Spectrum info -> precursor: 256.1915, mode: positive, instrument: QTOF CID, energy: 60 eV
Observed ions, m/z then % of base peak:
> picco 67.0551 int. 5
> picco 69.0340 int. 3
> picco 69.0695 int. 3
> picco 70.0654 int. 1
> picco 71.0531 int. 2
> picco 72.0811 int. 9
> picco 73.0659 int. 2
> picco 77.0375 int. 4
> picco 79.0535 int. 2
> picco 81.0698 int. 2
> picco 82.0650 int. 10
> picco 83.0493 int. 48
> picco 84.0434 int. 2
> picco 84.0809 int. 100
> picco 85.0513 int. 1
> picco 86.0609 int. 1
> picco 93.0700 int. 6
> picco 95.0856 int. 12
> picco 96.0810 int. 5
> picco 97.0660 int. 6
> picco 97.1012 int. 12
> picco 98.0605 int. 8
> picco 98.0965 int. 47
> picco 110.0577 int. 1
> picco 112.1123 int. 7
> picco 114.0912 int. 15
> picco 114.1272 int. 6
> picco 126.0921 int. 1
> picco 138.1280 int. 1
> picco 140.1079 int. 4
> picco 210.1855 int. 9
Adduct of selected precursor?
[M+H]+
Which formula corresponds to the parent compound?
C14H25NO3
Translate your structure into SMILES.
CC1CCCN(C(=O)CC(C)(C)CC(=O)O)C1C
